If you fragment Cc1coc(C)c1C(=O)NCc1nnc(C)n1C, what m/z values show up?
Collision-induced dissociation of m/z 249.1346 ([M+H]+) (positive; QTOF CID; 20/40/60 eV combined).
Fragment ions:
98.072=9; 110.072=6; 123.044=100; 127.098=6; 249.135=36
CCS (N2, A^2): 159.8
